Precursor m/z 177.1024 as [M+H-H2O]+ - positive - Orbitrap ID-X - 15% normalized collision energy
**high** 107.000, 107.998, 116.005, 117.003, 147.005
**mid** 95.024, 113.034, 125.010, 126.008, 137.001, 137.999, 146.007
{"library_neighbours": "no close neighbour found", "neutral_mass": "194.1055", "formula": "C10H14N2O2", "rdbe": "5"}
